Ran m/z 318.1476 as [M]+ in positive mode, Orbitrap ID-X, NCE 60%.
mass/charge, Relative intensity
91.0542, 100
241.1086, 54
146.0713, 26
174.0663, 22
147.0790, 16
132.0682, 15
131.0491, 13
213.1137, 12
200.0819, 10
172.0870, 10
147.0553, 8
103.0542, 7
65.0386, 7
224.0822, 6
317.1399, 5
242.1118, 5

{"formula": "C19H18N4O", "smiles": "[nH]1c(C)c(Cc2ccccc2)c(=O)n1-c1nc2ccc(C)cc2[nH]1"}
